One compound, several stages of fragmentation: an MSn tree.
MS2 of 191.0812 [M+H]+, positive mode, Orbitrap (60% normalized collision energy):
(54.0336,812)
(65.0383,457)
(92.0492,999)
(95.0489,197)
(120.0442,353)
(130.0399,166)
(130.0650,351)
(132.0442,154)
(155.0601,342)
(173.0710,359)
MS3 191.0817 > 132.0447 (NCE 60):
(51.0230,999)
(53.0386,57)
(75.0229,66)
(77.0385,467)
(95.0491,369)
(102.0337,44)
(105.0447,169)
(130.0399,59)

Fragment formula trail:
C10H11N2O2+ -(C2H5NO)-> C8H6NO+
Q: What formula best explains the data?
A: C10H10N2O2
Q: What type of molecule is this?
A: Diazanaphthalenes / Benzodiazines
Q: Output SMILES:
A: CC(O)c1nc(=O)c2ccccc2[nH]1
Q: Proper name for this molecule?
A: Chrysogine
Q: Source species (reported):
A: Penicillium chrysogenum, Gibberella pulicaris and others
